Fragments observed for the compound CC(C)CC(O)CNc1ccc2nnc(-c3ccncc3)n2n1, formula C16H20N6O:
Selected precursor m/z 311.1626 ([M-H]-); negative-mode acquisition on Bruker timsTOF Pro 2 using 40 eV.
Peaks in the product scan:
moz <- c(117.046, 141.046, 168.057, 169.052, 171.067, 184.062, 196.063, 198.077, 211.073)
I <- c(0.35, 0.28, 0.26, 0.06, 0.11, 0.03, 1.00, 0.08, 0.09)
label <- c(NA, NA, NA, NA, NA, NA, "C10H6N5-", "C10H8N5-", "C10H7N6-")
Ion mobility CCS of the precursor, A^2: 177.5
